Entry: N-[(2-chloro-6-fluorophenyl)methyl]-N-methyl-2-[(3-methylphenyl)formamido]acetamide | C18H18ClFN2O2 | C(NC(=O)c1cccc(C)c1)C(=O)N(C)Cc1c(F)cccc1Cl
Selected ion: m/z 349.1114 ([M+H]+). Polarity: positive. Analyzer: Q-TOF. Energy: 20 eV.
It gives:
119.050:13 143.007:14 148.077:6 174.049:100 176.072:18
Ion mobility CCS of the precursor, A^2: 253.2
